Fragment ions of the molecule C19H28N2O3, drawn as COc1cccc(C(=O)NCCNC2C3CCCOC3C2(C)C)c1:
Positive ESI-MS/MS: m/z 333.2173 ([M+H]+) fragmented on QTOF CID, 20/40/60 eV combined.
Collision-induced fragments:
**dominant (>30%)** 135.0445	178.0868	333.2181
**intermediate (5-30%)** 77.0385	93.0703	97.0649	107.0495	139.1120
**minor (<5%)** 79.0542	91.0545	92.0259
CCS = 185.3
